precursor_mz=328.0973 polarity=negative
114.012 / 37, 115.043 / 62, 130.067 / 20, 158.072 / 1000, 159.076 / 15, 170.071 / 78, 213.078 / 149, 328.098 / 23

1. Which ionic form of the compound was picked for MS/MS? [M-H]-
2. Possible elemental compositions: C16H16ClN5O (+0.7 ppm), C8H20ClN7O3S (+2.7 ppm), C12H24ClNO5S (-5.5 ppm); 62 CHNOPSFCl formulas within 10 ppm
3. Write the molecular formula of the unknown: C16H16ClN5O
4. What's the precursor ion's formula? C16H15ClN5O-
5. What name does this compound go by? 4-chloro-1-methyl-N-[2-(3-phenyl-1H-1,2,4-triazol-5-yl)ethyl]-1H-pyrrole-2-carboxamide
6. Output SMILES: Cn1cc(Cl)cc1C(=O)NCCc1nc(-c2ccccc2)n[nH]1
7. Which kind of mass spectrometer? Bruker timsTOF Pro 2
8. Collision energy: 40 eV
9. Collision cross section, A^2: 191.0
